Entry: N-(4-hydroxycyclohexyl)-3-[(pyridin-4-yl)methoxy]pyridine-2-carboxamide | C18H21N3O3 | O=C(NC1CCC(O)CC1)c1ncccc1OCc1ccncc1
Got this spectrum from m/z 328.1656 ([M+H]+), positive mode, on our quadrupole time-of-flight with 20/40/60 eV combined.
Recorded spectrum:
ABUNDANT	93.0580 [C6H7N+] 328.1664 [C18H22N3O3+]
LESS ABUNDANT	92.0502 [C6H6N+] 156.0692 [C10H8N2+] 157.0770 [C10H9N2+] 185.0721 [C11H9N2O+] 187.0880 [C11H11N2O+] 213.0672 [C12H9N2O2+] 230.0931 [C12H12N3O2+] 310.1556 [C18H20N3O2+]
LOW ABUNDANCE	121.0407 [C6H5N2O+] 130.0661 212.0829 [C12H10N3O+]
CCS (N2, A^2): 188.2
